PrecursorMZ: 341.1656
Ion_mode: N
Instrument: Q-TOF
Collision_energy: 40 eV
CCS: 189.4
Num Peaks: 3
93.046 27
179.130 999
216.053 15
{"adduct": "[M-H]-", "neutral_mass": "342.1726", "candidate_formulas": "C15H26N4O3S (+0.9 ppm), C15H31FO3S2 (+8.8 ppm), C10H24F2N8OS (-9.7 ppm); 45 CHNOPSFCl formulas within 10 ppm", "formula": "C15H26N4O3S", "smiles": "CCN1CCN(S(=O)(=O)CCC2CCCO2)CC1c1ncc[nH]1"}
